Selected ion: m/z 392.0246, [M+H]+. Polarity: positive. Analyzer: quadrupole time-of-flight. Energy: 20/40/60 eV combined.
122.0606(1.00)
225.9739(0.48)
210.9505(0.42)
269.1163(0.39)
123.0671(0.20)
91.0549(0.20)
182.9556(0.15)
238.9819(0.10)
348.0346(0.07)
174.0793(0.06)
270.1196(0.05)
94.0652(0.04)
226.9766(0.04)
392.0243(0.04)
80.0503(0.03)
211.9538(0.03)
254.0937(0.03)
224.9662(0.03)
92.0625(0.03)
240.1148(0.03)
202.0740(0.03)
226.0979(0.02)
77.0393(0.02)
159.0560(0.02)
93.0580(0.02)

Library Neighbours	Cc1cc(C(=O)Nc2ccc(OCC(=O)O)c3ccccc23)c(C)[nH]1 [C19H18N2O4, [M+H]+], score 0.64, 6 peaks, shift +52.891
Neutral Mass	391.0168
Formula	C16H14BrN3O4
Diagnostic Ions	77.0393 = phenyl
Rdbe	11
Smiles	COc1ccc(-c2noc(=O)n2Cc2cc(C3CC3)no2)cc1Br
